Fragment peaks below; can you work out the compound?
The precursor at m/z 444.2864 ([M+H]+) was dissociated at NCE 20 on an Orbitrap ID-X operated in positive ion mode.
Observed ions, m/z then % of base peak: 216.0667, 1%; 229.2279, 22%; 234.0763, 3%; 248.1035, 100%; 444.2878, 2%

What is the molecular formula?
C25H37N3O4
Compound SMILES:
CCn1c(=O)c(C(=O)NNC(=O)CCCCCCCCCCCC)c(O)c2ccccc21
